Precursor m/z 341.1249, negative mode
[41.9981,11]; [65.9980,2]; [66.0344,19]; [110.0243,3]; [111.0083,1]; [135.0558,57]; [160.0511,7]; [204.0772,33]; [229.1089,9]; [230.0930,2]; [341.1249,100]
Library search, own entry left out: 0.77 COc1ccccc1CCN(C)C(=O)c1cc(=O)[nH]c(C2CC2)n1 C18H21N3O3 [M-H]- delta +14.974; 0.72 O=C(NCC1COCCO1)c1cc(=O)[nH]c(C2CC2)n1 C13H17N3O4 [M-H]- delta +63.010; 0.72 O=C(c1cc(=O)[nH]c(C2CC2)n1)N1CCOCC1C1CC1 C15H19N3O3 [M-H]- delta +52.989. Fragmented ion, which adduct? [M-H]-. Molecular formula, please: C17H18N4O4. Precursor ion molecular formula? C17H17N4O4-. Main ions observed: 229.1089 C12H13N4O-, 204.0772 C10H10N3O2-, 160.0511 C8H6N3O-, 135.0558 C7H7N2O-, 66.0344 C4H4N-, 41.9981 CNO-. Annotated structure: c1cc(C(=O)N2CCN(C(=O)c3cc(=O)[nH]c(C4CC4)n3)CC2)co1. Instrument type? Orbitrap ID-X. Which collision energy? merged NCE 20/45/60.
